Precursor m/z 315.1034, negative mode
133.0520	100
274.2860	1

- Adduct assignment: [M-H]-
- Formula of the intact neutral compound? C14H16N6OS
- Write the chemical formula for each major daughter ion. 133.0520 C6H5N4-
- Report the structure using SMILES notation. Cc1cnc(C(C)CNC(=O)Nc2nnc3ccccn23)s1
- Instrument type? Bruker timsTOF Pro 2
- CE: 20/40/60 eV combined
- CCS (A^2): 189.1
